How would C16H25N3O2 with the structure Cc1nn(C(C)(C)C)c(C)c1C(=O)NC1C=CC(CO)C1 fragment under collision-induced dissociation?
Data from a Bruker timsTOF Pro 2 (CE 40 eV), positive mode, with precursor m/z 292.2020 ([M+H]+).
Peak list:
	77.039; 9 [C6H5+]
	79.055; 18 [C6H7+]
	97.077; 75 [C5H9N2+]
	123.056; 100 [C6H7N2O+]
	140.083; 76 [C6H10N3O+]
	206.130; 3 [C11H16N3O+]
	236.140; 16 [C12H18N3O2+]
Collision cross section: 175.9
